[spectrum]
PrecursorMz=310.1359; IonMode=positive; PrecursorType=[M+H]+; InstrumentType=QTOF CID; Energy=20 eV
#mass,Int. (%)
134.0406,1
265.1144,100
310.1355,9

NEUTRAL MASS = 309.1277
FORMULA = C18H16FN3O
SMILES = N#Cc1ccc(F)c(CN2Cc3ccccc3CC2C(N)=O)c1
